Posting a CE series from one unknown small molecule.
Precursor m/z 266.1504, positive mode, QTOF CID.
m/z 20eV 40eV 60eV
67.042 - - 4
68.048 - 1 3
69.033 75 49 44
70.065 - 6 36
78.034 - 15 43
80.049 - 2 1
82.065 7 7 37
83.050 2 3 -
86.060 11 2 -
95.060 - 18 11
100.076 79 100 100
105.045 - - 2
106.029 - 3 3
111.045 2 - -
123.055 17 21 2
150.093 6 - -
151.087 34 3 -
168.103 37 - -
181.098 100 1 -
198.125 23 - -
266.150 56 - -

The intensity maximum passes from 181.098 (C9H13N2O2+) at low energy to 100.076 (C5H10NO+) at high energy.
1. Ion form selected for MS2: [M+H]+
2. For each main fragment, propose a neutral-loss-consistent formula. 198.125 C9H16N3O2+, 181.098 C9H13N2O2+, 168.103 C9H14NO2+, 151.087 C8H11N2O+, 123.055 C6H7N2O+, 100.076 C5H10NO+, 95.060 C5H7N2+, 86.060 C4H8NO+
3. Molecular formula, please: C13H19N3O3
4. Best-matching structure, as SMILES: C(C)c1noc(C2(NC(=O)C3CC3)CCOCC2)n1
5. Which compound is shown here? N-[4-(3-ethyl-1,2,4-oxadiazol-5-yl)oxan-4-yl]cyclopropanecarboxamide
